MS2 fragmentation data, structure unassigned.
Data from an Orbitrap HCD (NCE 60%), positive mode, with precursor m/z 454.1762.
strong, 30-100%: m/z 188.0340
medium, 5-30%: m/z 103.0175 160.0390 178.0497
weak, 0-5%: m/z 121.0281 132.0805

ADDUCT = [M+H]+
FORMULA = C27H23N3O4
SMILES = c1cccc(C)c1NC(=O)C1CCc2ccccc2N1C(=O)c1ccc2c(c1)C(=O)N(C)C2=O
